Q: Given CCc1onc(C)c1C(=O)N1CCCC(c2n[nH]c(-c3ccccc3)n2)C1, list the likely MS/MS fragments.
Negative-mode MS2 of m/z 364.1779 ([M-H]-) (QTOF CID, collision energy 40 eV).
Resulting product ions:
strong (>30%): 227.1305
medium (5-30%): 158.0717 170.0722 225.1146
weak (<5%): 157.0645 253.1452 364.1783
